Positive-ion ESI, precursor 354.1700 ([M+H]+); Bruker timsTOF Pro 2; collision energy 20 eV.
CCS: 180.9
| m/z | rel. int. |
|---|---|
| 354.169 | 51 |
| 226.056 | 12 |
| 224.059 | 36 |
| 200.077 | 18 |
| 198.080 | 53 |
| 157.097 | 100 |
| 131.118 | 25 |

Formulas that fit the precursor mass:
C12H25FN5O4P (-0.3 ppm), C16H24ClN5O2 (+2.5 ppm), C14H28NO7P (+6.8 ppm), C14H23ClF3N5 (+9.4 ppm); 49 CHNOPSFCl formulas within 10 ppm
What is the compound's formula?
C16H24ClN5O2
Precursor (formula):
C16H25ClN5O2+
MS2 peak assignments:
224.059 C10H11ClN3O+, 198.080 C9H13ClN3+, 157.097 C7H13N2O2+
RDBE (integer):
7
List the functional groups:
tertiary amine; urea; pyridine; morpholine; pyrrolidine; aryl chloride
Identify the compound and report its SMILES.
CN1CCOC(CNC(=O)NC2CCN(c3ncccc3Cl)C2)C1
